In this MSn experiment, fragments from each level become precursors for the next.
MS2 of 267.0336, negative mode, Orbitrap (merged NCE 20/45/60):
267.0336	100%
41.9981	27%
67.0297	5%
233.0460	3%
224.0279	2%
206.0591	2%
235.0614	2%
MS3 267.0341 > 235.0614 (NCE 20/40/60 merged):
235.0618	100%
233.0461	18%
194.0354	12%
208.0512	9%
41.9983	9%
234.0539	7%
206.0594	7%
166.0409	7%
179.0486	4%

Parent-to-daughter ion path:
C13H7N4OS- -(S)-> C13H7N4O-
Adduct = [M-H]-
Formula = C13H8N4OS
Class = Organoheterocyclic compounds > Benzothiazoles
Smiles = c12scnc1ccc1c2C(=Cc2cnc[nH]2)C(=O)N1
